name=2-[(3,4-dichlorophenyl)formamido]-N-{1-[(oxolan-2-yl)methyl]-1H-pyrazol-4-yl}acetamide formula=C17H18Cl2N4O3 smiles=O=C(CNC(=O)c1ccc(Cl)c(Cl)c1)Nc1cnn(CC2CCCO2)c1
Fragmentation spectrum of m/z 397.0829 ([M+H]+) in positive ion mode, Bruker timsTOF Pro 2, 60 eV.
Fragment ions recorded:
108.9844, 5; 144.9617, 45; 172.9576, 100
